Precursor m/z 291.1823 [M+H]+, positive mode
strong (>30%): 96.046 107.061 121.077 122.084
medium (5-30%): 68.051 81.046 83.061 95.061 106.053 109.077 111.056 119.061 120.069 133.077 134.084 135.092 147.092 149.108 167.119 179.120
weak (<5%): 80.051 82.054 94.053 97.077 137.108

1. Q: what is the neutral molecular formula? C15H22N4O2
2. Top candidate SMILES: Cc1ncc(CNCC2CCCOC2c2nccn2C)o1
3. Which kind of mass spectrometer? Bruker timsTOF Pro 2
4. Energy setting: 60 eV
5. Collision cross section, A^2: 167.4
